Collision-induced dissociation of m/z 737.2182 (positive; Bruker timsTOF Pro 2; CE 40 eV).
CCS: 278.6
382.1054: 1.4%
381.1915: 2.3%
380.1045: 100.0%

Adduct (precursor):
[2M+Na]+
Monoisotopic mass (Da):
357.1147
Give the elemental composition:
C18H19N3O3S
